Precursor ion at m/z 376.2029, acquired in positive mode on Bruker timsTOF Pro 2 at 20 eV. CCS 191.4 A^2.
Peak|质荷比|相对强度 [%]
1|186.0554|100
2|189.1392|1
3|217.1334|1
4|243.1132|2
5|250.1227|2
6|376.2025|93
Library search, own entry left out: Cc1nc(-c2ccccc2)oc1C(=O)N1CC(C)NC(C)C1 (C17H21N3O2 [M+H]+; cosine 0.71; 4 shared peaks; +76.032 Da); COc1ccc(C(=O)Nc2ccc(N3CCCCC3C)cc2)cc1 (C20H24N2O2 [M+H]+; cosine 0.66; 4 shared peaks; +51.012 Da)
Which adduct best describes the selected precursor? [M+H]+
What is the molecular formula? C23H25N3O2
Best-matching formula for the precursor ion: C23H26N3O2+
Write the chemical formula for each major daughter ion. 186.0554 C11H8NO2+
Deduced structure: c1ccc2c(=O)n(C)cc(C(=O)N3CCCN(Cc4ccccc4)CC3)c2c1
